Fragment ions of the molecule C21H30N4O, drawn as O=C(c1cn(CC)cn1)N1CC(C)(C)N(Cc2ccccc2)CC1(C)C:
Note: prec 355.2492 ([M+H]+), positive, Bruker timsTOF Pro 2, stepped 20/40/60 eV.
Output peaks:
+++ [> 30 %]: 123.056 [C6H7N2O+], 355.250 [C21H31N4O+], 194.130 [C10H16N3O+], 91.055 [C7H7+], 284.177 [C17H22N3O+] | ++ [5–30 %]: 95.025 [C4H3N2O+], 162.129 [C11H16N+] | + [≤ 5 %]: 176.119 [C10H14N3+], 112.113 [C7H14N+], 337.240 [C21H29N4+], 248.176 [C14H22N3O+], 264.195 [C14H24N4O+]
